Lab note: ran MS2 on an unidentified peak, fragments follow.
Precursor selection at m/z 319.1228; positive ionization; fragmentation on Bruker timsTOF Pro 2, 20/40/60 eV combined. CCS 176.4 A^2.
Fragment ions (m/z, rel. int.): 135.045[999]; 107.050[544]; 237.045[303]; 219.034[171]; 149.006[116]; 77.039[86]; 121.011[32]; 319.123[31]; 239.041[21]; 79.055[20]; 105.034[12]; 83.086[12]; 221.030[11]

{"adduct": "[M+H]+", "formula": "C15H18N4O2S", "name": "4-{[(1-cyclohexyl-1H-1,2,3,4-tetrazol-5-yl)sulfanyl]methyl}benzoic acid", "smiles": "O=C(O)c1ccc(CSc2nnnn2C2CCCCC2)cc1"}
